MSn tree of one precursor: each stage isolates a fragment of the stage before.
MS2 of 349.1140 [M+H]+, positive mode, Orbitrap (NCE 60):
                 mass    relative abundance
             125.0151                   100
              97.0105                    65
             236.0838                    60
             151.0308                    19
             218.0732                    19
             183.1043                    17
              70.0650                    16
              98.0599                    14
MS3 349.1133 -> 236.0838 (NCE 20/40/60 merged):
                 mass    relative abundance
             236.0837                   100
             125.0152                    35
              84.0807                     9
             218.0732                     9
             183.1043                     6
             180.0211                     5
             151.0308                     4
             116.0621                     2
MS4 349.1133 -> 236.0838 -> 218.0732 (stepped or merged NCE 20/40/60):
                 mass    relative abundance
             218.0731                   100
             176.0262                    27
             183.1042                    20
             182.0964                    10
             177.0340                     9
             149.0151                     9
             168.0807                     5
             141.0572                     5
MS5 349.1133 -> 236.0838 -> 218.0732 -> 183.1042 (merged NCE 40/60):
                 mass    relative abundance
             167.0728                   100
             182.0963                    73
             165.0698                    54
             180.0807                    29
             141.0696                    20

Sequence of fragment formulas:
C18H22ClN2OS+ -(C5H7NS)-> C13H15ClNO+ -(H2O)-> C13H13ClN+ -(Cl)-> C13H13N+
1. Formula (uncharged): C18H21ClN2OS
2. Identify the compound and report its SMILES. O=C(NCc1cccs1)N1CCCCC(c2ccc(Cl)cc2)C1
